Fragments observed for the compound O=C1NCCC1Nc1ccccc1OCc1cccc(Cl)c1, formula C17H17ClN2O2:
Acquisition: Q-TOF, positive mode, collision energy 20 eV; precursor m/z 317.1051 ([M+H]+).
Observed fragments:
peak_mz | 317.1058 | 300.0794 | 260.0847 | 233.0613 | 192.0902 | 175.0638 | 125.0160
Relative | 6 | 2 | 100 | 9 | 18 | 4 | 14
ann | C17H18ClN2O2+ | C17H15ClNO2+ | C15H15ClNO+ | C16H9O2+ | C10H12N2O2+ | - | C7H6Cl+
CCS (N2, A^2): 169.8
